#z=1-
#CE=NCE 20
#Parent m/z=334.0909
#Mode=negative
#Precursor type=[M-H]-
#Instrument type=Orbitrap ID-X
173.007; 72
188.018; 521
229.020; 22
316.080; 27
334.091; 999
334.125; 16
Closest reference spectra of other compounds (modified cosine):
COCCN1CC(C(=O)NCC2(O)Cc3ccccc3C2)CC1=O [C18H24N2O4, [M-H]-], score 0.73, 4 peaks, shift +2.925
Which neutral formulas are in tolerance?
C20H17NO2S (+0.5 ppm), C17H18FNO3S (-2.9 ppm), C10H18N5O6P (-3.9 ppm); 36 CHNOPSFCl formulas within 5 ppm
What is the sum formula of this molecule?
C17H18FNO3S
Which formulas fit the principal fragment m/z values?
188.018 C10H6NOS-
Give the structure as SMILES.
Cc1cc(F)ccc1S(=O)(=O)NCC1(O)Cc2ccccc2C1
